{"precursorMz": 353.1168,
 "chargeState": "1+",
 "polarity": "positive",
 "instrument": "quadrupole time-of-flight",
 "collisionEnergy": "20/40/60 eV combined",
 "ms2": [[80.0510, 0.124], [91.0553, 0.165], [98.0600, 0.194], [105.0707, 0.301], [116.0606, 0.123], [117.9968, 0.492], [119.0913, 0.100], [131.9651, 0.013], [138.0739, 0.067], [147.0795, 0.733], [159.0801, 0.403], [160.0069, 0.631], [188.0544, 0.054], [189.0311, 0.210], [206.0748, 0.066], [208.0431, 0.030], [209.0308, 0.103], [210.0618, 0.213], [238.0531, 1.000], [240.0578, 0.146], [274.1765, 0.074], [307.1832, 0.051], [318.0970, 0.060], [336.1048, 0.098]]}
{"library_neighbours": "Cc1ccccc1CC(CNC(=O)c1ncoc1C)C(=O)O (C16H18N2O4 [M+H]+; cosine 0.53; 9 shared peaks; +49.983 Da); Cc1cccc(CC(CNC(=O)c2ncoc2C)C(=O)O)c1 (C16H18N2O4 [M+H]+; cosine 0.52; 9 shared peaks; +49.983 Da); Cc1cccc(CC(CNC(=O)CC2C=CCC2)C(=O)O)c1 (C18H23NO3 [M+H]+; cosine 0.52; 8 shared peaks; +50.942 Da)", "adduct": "[M+H]+", "formula": "C16H20N2O5S", "precursor_ion": "C16H21N2O5S+", "fragments": "238.0531 C11H12NO3S+; 160.0069 C5H6NO3S+; 147.0795 C10H11O+", "diagnostic_ions": "91.0553 = benzyl/tropylium", "smiles": "Cc1ccc(CC(CNS(=O)(=O)c2c(C)noc2C)C(=O)O)cc1"}
